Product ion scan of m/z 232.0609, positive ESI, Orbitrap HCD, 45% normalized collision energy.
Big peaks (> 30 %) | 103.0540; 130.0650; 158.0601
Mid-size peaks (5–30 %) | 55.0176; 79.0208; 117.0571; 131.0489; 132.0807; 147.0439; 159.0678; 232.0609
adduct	[M+H]+
precursor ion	C12H10NO4+
formula	C12H9NO4
groups	carboxylic acid; benzene ring
smiles	O=C(O)c1cc(-c2ccc3c(c2)CCO3)on1
